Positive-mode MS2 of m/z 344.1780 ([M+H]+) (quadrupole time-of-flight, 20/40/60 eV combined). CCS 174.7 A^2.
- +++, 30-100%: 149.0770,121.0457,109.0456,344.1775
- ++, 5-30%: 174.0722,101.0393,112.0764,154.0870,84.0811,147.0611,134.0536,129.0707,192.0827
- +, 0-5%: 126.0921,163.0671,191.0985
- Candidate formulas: C19H22FN3O2 (+3.3 ppm), C14H28F2NO4P (-4.9 ppm), C11H26FN5O4S (+5.2 ppm), C22H21N3O (+6.6 ppm), C13H27F2N3O3S (-9.9 ppm); 43 CHNOPSFCl formulas within 10 ppm
- Predicted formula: C19H22FN3O2
- Determine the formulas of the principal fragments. 149.0770 C10H10F+, 147.0611 C10H8F+, 134.0536 C9H7F+, 126.0921 C7H12NO+, 121.0457 C8H6F+, 112.0764 C6H10NO+, 109.0456 C7H6F+, 84.0811 C5H10N+
- Structurally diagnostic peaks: 109.0456 = fluorobenzyl, 84.0811 = tetrahydropyridinium (piperidine type)
- Please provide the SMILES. CC(=O)N1CCCC(c2nc(C3(c4ccc(F)cc4)CCC3)no2)C1
